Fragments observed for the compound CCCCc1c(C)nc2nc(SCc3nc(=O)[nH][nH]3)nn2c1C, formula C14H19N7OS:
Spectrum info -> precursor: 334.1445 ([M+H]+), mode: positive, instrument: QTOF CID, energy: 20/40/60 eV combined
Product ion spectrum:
94.065 (3), 98.035 (3), 130.007 (2), 135.079 (2), 136.087 (7), 147.079 (8), 161.083 (32), 190.135 (11), 193.055 (9), 194.062 (7), 205.145 (25), 210.106 (6), 236.110 (13), 237.117 (100), 239.114 (5), 334.145 (99)
